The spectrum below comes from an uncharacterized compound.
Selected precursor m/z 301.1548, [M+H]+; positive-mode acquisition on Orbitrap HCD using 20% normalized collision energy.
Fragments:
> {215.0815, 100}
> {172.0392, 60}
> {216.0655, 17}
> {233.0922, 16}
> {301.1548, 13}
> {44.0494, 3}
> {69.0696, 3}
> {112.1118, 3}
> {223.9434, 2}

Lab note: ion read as [M+H]+, so M = 301.1548 - 1.0073 = 300.1475 Da.
16 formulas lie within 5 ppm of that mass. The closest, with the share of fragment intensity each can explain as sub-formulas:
C8H22FN6O3P +0.1 ppm, 99%
C17H20N2O3 +0.4 ppm, 99%
C9H22ClFN6O2 -0.5 ppm, 70%
C12H21ClN6O +3.3 ppm, 54%
Rather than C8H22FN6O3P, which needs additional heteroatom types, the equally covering C17H20N2O3 is selected (+0.4 ppm, RDBE 9).
The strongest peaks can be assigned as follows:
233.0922 C12H13N2O3+, loss of C5H8
216.0655 C12H10NO3+, loss of C5H11N
215.0815 C12H11N2O2+, loss of C5H10O
172.0392 C10H6NO2+, loss of C7H15NO
69.0696 C5H9+, loss of C12H12N2O3
44.0494 C2H6N+, loss of C15H15NO3
The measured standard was 3-ethyl-3-methyl-4-[4-(1,3-oxazol-5-yl)benzoyl]morpholine (C17H20N2O3), SMILES CCC1(C)COCCN1C(=O)c1ccc(-c2cnco2)cc1.
